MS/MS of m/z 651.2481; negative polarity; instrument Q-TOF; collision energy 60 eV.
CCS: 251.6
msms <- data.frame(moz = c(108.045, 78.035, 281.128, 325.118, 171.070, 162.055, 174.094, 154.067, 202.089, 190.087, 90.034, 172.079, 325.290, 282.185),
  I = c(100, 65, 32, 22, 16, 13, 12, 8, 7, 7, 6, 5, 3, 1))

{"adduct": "[2M-H]-", "neutral_mass": "326.1267", "formula": "C18H18N2O4", "groups": "carboxylic acid, amide, benzene ring, pyridine, pyrrolidine", "smiles": "O=C(O)c1ccc(C(=O)N2CCC(OCc3ccncc3)C2)cc1"}
